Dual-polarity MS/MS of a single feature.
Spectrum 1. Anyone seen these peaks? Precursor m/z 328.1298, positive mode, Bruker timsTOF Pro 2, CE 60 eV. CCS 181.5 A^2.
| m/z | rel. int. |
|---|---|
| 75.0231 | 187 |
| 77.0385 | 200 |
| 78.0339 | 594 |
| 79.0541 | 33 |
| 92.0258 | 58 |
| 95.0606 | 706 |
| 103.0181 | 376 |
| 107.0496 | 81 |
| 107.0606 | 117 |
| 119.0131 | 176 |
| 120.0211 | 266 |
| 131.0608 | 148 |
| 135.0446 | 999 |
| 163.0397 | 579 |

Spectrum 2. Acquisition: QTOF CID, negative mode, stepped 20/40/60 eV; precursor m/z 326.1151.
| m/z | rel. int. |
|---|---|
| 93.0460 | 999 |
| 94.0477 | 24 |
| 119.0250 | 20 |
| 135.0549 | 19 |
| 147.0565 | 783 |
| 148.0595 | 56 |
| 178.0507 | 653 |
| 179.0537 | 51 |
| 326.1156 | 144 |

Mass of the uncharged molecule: 327.1225 from 328.1298 as [M+H]+, 327.1224 from 326.1151 as [M-H]-.
Composition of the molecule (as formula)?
C17H17N3O4
MS2 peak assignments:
from the [M-H]- precursor, 178.0507 C9H8NO3-, 147.0565 C8H7N2O-, 93.0460 C5H5N2-
Can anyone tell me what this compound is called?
methyl 3-({2-[(pyridin-2-yl)carbamoyl]ethyl}carbamoyl)benzoate
Report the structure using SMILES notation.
COC(=O)c1cccc(C(=O)NCCC(=O)Nc2ccccn2)c1
